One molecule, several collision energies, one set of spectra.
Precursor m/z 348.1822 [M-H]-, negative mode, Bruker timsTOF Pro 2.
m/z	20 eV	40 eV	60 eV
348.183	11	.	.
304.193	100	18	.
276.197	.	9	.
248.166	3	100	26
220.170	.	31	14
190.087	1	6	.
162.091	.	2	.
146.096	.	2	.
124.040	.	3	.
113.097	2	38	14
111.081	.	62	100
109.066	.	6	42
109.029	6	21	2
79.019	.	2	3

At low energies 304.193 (C18H26NO3-) dominates the spectrum; 111.081 (C7H11O-) does so at high energies.
1. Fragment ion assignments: 304.193 C18H26NO3-; 248.166 C15H22NO2-; 220.170 C14H22NO-; 113.097 C7H13O-; 111.081 C7H11O-; 109.066 C7H9O-; 109.029 C6H5O2-
2. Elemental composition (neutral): C19H27NO5
3. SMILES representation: Cc1cc(C(=O)N2CCC(OC3CCC(C)CC3)CC2)oc1C(=O)O
